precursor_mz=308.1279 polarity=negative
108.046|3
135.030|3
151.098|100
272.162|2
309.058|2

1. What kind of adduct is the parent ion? [M+Cl]-
2. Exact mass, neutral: 273.1590
3. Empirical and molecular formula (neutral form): C14H19N5O
4. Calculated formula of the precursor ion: C14H19ClN5O-
5. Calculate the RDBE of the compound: 8
6. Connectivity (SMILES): N1(Cc2cnoc2C2CC2)CCCCC1c1nc[nH]n1
7. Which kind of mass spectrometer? Bruker timsTOF Pro 2
8. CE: 20 eV
9. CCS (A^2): 170.6
